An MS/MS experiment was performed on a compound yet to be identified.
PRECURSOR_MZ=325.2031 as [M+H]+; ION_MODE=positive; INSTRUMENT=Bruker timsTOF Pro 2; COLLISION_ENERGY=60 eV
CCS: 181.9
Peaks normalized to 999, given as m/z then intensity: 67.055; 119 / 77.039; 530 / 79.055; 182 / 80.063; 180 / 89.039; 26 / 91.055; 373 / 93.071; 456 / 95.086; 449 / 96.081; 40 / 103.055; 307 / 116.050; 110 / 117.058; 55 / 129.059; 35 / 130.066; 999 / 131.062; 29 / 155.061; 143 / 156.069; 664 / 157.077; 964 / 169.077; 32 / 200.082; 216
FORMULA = C19H24N4O
RDBE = 10
GROUPS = urea; benzene ring; imidazole
NAME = 3-(dicyclopropylmethyl)-1-{[2-(1H-imidazol-1-yl)phenyl]methyl}-3-methylurea
SMILES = CN(C(=O)NCc1ccccc1-n1ccnc1)C(C1CC1)C1CC1
